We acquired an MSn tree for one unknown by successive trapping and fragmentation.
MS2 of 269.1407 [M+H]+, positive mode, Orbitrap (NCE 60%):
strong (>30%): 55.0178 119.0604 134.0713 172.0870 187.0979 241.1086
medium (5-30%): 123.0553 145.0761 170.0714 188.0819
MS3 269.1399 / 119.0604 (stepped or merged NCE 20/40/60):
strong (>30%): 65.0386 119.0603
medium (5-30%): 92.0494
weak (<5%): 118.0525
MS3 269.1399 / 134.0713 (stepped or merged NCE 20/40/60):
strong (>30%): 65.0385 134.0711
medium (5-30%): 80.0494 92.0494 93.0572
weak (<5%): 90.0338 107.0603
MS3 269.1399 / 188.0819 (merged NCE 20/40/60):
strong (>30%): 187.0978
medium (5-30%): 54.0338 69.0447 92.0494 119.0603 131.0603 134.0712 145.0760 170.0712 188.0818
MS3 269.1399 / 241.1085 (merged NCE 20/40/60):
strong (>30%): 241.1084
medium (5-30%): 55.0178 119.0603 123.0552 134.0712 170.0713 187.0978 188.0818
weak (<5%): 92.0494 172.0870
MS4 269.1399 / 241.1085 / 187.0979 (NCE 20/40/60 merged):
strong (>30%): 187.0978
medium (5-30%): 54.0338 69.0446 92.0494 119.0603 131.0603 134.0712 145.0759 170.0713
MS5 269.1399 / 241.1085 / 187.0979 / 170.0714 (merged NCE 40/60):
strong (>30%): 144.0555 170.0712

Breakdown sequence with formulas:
C15H17N4O+, minus C8H10N2O gives C7H7N2+
C15H17N4O+, minus C2H4 gives C13H13N4O+, minus C3H2O gives C10H11N4+, minus H3N gives C10H8N3+
formula: C15H16N4O
smiles: c1ccc2c(c1)ncn2CCc1noc(C2CCC2)n1
